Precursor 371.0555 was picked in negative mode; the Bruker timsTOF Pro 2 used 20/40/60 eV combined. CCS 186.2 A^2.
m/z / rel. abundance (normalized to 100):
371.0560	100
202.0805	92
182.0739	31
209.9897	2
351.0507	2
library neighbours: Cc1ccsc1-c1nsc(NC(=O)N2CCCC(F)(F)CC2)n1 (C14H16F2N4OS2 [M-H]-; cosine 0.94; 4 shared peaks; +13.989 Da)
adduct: [M-H]-
neutral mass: 372.0623
formula: C15H15ClF2N4OS
smiles: O=C(Nc1nc(-c2ccccc2Cl)ns1)N1CCCC(F)(F)CC1
